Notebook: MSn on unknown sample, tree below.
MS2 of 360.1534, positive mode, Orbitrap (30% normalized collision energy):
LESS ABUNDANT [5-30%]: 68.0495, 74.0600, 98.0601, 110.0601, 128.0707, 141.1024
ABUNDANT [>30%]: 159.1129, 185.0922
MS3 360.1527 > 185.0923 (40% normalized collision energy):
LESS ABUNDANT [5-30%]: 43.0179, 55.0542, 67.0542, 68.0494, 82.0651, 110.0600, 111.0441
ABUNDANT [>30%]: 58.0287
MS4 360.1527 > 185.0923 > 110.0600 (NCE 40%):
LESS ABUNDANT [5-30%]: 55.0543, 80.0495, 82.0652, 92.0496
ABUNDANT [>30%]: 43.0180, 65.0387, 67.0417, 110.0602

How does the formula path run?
C16H21F3N3O3+ -(C8H8F3N)-> C8H13N2O3+ -(C2H5NO2)-> C6H8NO+
Question: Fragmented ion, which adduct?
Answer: [M+H]+
Question: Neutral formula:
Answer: C16H20F3N3O3
Question: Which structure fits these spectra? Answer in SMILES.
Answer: c1cc(CNC(=O)N2CC(O)C(CC(=O)NC)C2)cc(C(F)(F)F)c1
